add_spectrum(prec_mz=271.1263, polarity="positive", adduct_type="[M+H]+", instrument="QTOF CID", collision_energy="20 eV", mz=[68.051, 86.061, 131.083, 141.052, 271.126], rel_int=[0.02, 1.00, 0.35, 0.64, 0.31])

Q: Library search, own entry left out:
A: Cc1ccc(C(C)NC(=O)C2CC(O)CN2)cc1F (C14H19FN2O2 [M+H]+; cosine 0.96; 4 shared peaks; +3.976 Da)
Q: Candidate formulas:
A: C8H14N8O3 (+0.5 ppm), C13H16F2N2O2 (+3.8 ppm), C15H23ClS (-6.9 ppm); 22 CHNOPSFCl formulas within 10 ppm
Q: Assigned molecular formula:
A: C13H16F2N2O2
Q: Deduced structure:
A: CC(NC(=O)C1CC(O)CN1)c1ccc(F)c(F)c1
Q: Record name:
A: N-[1-(3,4-difluorophenyl)ethyl]-4-hydroxypyrrolidine-2-carboxamide
